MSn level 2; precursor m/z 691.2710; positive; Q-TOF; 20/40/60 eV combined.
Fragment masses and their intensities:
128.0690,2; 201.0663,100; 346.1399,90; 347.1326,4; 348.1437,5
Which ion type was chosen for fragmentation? [2M+H]+. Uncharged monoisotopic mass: 345.1325. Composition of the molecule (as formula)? C17H19N3O5. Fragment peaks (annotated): 346.1399 C17H20N3O5+, 201.0663 C11H9N2O2+. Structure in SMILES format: COc1ccc(-c2n[nH]cc2C(=O)N2CCOC(CC(=O)O)C2)cc1.
